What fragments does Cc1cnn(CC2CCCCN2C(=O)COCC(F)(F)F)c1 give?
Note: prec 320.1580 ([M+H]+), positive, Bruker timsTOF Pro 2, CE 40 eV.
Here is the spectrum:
81.069: 0.02 (C6H9+); 98.097: 0.50 (C6H12N+); 110.097: 0.03 (C7H12N+); 113.021: 0.18 (C3H4F3O+); 156.063: 0.02 (C5H9F3NO+); 159.081: 0.03; 210.111: 0.11 (C9H15F3NO+); 238.105: 1.00 (C10H15F3NO2+)
CCS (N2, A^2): 167.0
